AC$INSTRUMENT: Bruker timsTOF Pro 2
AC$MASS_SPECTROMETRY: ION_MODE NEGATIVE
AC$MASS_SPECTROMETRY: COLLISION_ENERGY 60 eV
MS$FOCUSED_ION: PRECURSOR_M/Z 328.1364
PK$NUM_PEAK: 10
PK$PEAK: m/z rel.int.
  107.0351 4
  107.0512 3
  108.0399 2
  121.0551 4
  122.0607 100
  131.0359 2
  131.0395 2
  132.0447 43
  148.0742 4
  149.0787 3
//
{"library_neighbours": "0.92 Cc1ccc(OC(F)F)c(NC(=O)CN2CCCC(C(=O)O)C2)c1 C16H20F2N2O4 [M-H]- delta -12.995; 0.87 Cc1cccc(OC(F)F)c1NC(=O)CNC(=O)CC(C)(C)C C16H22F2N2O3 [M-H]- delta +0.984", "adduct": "[M-H]-", "candidate_formulas": "C16H21F2NO4 (-0.6 ppm), C16H25Cl2N3 (+3.4 ppm), C12H17F2N7O2 (+7.6 ppm); 43 CHNOPSFCl formulas within 10 ppm", "formula": "C16H21F2NO4", "smiles": "FC(F)Oc1cccc(C)c1NC(=O)C(C)OCC1CCCO1"}
